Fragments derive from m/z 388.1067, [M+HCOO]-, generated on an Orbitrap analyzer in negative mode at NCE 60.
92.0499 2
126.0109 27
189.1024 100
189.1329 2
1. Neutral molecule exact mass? 343.1088
2. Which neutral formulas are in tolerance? C18H18ClN3O2 (-0.8 ppm), C9H22N5O5PS (+1.7 ppm), C13H19Cl2N7 (+1.7 ppm), C19H13N5O2 (+4.6 ppm); 30 CHNOPSFCl formulas within 5 ppm
3. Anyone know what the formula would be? C18H18ClN3O2
4. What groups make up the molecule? amide, urea, benzene ring, pyrrolidine, aryl chloride
5. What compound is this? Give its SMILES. O=C(Nc1ccc(C(=O)N2CCCC2)cc1)Nc1cccc(Cl)c1
